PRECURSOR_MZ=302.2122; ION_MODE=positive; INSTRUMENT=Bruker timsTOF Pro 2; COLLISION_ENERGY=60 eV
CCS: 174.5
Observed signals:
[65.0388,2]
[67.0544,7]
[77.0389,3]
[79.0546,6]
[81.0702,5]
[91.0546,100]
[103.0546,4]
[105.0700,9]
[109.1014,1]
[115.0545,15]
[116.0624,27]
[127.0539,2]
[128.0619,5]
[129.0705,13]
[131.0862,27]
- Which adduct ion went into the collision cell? [M+H]+
- what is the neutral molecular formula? C19H27NO2
- Tentative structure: Cc1ccccc1C1(C(=O)NCC2CCCC(CO)C2)CC1
